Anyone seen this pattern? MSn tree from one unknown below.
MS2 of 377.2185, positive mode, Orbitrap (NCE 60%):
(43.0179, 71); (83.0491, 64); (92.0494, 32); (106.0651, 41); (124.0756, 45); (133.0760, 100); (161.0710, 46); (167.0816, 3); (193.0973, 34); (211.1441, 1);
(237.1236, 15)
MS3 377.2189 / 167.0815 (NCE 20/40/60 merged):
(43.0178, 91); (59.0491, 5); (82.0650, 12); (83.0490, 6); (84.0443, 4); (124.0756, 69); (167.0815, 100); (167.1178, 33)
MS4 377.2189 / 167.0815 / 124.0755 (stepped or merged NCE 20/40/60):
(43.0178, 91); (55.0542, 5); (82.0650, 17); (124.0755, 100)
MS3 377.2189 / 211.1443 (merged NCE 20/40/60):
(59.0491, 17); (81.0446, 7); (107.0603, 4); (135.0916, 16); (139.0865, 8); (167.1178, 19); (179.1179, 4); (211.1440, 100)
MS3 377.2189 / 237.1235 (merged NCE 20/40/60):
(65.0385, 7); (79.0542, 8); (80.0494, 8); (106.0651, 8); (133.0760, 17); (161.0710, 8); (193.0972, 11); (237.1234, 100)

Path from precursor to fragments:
C19H29N4O4+, minus C11H18N2O2 gives C8H11N2O2+, minus CHNO gives C7H10NO+
C19H29N4O4+, minus C8H10N2O2 gives C11H19N2O2+
C19H29N4O4+, minus C7H12N2O gives C12H17N2O3+
1. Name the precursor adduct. [M+H]+
2. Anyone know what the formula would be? C19H28N4O4
3. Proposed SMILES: COCCn1nc2c(c1C(=O)NCCc1nc(C)oc1C)CC(C)OC2C
